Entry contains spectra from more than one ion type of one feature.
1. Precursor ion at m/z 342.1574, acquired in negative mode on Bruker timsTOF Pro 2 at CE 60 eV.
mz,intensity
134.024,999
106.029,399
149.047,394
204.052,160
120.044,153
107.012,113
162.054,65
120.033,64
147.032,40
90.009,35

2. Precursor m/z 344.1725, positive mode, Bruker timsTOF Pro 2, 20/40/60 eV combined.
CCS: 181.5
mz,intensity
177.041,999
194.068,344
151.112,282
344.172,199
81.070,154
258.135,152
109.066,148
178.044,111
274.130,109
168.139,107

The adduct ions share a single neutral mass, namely 343.1647 from 342.1574 as [M-H]-, 343.1652 from 344.1725 as [M+H]+.
FORMULA: C17H21N5O3
FRAGMENTS: from the [M+H]+ precursor, 258.135 C13H16N5O+; 194.068 C7H8N5O2+; 177.041 C7H5N4O2+; 151.112 C10H15O+; 81.070 C6H9+
SMILES: Cn1cnc2c(C(=O)N3CC4(CCC4)C3C3CCCO3)n[nH]c2c1=O
